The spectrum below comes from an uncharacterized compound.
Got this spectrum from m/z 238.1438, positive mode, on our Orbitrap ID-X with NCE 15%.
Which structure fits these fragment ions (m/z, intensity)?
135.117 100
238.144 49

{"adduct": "[M+H]+", "formula": "C13H19NO3", "smiles": "O=C(O)CNC(=O)C12CC3CC(CC(C3)C1)C2"}
